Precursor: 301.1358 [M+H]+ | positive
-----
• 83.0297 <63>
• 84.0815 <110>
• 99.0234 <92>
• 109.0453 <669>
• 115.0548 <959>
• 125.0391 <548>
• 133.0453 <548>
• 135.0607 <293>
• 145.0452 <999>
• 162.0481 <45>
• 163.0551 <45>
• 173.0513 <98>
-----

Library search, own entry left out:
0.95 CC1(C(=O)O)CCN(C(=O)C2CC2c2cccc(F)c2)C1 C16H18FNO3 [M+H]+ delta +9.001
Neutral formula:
C17H17FN2O2
Diagnostic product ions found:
109.0453 = fluorobenzyl
Propose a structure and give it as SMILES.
O=C(Nc1noc2c1CCCC2)C1CC1c1ccc(F)cc1
Common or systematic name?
2-(4-fluorophenyl)-N-(4,5,6,7-tetrahydro-1,2-benzoxazol-3-yl)cyclopropane-1-carboxamide
Which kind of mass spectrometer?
Bruker timsTOF Pro 2
Energy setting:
60 eV
Collision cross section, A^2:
177.2
